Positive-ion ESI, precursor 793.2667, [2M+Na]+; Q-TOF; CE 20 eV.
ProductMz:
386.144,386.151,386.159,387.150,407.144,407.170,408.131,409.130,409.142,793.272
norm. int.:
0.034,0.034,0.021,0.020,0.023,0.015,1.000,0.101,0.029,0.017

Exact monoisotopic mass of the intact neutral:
385.1402
Provide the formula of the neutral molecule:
C21H18F3N3O
